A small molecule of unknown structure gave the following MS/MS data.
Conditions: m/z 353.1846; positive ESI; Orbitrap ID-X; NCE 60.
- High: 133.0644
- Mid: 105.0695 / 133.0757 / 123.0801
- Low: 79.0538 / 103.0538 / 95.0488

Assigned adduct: [M+H]+. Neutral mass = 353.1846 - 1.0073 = 352.1773 Da.
formula_candidates=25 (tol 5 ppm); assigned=C21H24N2O3; error=-3.9 ppm; rdbe=11
Top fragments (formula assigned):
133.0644 C9H9O+, loss of C12H16N2O2
105.0695 C8H9+, loss of C13H16N2O3
79.0538 C6H7+, loss of C15H18N2O3
Suggested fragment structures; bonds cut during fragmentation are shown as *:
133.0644 *C(=O)c1ccc(C)c(C)c1
105.0695 *c1ccc(C)c(C)c1
79.0538 *c1ccc(*)cc1
Result: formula C21H24N2O3, SMILES COc1ccc(N2CC(CNC(=O)c3ccc(C)c(C)c3)CC2=O)cc1
